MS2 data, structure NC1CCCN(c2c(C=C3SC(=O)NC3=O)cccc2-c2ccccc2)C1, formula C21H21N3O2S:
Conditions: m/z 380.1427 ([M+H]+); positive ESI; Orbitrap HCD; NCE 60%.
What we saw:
204.081 115 = C15H10N+ / 206.096 272 = C15H12N+ / 218.096 145 = C16H12N+ / 220.112 96 = C16H14N+ / 246.128 239 = C18H16N+ / 247.135 109 = C18H17N+ / 248.143 999 = C18H18N+ / 250.068 92 = C16H12NS+ / 251.076 120 = C16H13NS+ / 258.128 325 = C19H16N+ / 259.135 148 = C19H17N+ / 292.116 145 = C19H18NS+
